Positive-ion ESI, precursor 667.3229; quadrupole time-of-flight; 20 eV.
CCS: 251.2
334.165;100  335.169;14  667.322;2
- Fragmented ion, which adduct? [2M+H]+
- State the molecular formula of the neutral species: C18H23NO5
- Can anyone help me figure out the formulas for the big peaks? 334.165 C18H24NO5+
